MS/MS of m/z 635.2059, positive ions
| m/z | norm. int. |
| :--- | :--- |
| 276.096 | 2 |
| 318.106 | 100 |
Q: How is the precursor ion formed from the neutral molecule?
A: [2M+H]+
Q: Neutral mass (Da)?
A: 317.0987
Q: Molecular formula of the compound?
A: C13H14F3N3O3
Q: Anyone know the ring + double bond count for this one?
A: 7
Q: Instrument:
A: Bruker timsTOF Pro 2
Q: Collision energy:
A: 20 eV
Q: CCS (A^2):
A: 223.4
